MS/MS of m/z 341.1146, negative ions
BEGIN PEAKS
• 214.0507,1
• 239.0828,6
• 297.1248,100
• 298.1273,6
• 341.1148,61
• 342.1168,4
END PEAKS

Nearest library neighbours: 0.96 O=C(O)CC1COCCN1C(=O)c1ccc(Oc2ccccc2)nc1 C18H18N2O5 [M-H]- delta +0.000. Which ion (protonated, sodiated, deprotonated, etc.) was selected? [M-H]-. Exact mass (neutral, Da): 342.1216. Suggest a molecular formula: C18H18N2O5. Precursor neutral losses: CO2 (carbon dioxide) to 297.1248. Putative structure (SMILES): O=C(O)CC1COCCN1C(=O)c1ccc(Oc2cccnc2)cc1. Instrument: Bruker timsTOF Pro 2. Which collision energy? 20 eV. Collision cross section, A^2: 178.3.
